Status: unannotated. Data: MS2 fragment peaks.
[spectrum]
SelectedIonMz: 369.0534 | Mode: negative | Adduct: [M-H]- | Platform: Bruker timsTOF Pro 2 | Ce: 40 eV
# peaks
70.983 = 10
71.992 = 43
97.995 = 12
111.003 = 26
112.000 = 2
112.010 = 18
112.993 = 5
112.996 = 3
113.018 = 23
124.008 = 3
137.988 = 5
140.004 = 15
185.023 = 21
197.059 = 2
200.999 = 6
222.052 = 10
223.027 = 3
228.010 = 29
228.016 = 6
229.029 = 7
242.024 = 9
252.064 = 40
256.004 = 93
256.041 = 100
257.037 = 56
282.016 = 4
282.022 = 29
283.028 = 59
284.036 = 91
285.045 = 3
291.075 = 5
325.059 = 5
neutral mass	370.0599
precursor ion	C16H12F3N2O3S-
fragments	282.022 C15H8NO3S-, 222.052 C12H7F3N-, 185.023 C9H4F3O-, 113.018 C4H5N2S-, 112.010 C4H4N2S-
formula	C16H13F3N2O3S
rdbe	10
groups	carboxylic acid; amide; benzene ring; thiazole; trifluoromethyl
smiles	O=C(O)c1csc(CNC(=O)C2(c3cccc(C(F)(F)F)c3)CC2)n1
